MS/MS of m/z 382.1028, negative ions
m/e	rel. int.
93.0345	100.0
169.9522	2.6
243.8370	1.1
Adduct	[M+HCOO]-
Candidate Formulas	C16H14F3N3O2 (+2.3 ppm), C8H21F2N5O3S2 (-2.3 ppm), C15H25Cl2NOS (+3.6 ppm), C10H16F5N3O4 (-4.4 ppm), C16H20ClN3OS (+9.0 ppm); 72 CHNOPSFCl formulas within 10 ppm
Formula	C16H14F3N3O2
Smiles	OC(COc1ccccc1)Cn1nc(C(F)(F)F)c2cnccc21
Name	1-phenoxy-3-[3-(trifluoromethyl)-1H-pyrazolo[4,3-c]pyridin-1-yl]propan-2-ol
Instrument	Bruker timsTOF Pro 2
Collision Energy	40 eV
Ccs	181.7
